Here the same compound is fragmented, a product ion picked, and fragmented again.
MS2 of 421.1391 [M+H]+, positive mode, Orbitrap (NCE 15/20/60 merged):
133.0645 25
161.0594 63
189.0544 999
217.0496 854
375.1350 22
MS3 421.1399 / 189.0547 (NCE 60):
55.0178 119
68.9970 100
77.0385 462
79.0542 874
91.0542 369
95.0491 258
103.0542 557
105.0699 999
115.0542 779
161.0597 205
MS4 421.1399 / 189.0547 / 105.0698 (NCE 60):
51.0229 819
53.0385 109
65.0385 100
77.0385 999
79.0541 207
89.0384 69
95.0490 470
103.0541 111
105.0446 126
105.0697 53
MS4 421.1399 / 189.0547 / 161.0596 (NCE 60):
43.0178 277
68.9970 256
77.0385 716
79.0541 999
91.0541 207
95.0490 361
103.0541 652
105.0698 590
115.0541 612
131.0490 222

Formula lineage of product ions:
C23H21N2O6+, minus C12H12N2O3 gives C11H9O3+, minus CO gives C10H9O2+
- Deduce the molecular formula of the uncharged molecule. C23H20N2O6
- Based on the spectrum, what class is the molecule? Organic acids and derivatives > Carboxylic acids and derivatives
- Please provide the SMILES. Cc1c(CC(=O)NC(Cc2c[nH]c3ccccc23)C(=O)O)c(=O)oc2cc(O)ccc12
- Proposed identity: EiM07-20340
